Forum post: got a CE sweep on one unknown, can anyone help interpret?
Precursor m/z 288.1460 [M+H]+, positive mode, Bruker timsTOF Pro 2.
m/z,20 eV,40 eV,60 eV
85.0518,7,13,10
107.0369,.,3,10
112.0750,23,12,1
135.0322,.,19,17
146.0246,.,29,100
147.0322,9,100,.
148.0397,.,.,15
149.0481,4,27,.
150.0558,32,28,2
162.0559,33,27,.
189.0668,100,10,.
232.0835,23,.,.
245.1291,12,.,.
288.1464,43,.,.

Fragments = 232.0835 C10H10N5O2+, 162.0559 C9H8NO2+, 150.0558 C8H8NO2+, 148.0397 C8H6NO2+, 146.0246 C8H4NO2+, 85.0518 C2H5N4+
Formula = C14H17N5O2
Name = 4-[(1-butyl-1H-1,2,3,4-tetrazol-5-yl)methoxy]-3-methoxybenzonitrile
Smiles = CCCCn1nnnc1COc1ccc(C#N)cc1OC
